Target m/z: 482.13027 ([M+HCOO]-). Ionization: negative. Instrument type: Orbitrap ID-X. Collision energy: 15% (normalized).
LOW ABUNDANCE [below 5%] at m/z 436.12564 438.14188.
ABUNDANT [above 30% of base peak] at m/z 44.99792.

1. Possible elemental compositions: C22H20FN5O2S (-0.2 ppm), C16H27F4NO4S2 (+0.7 ppm), C15H20N9O5P (-1.0 ppm), C16H23Cl2F2N7O (+2.6 ppm); 108 CHNOPSFCl formulas within 5 ppm
2. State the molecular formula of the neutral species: C22H20FN5O2S
3. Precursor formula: C23H21FN5O4S-
4. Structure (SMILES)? COc1ccccc1CCNC(=O)CSc1nnc2ccc(-c3ccc(F)cc3)nn12
